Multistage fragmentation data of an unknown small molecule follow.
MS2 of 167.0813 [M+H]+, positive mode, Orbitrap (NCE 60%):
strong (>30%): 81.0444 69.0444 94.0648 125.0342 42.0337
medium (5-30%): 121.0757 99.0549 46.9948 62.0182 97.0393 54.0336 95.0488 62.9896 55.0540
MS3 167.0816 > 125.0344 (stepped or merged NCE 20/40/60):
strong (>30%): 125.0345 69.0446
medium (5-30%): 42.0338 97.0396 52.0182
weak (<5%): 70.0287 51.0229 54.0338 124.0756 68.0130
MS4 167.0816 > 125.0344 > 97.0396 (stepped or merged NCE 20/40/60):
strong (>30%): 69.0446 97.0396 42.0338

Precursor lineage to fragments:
C8H11N2O2+ -(C3H6)-> C5H5N2O2+ -(CO)-> C4H5N2O+
1. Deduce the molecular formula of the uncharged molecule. C8H10N2O2
2. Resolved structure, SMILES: O=C(O)c1cnn2c1CCCC2
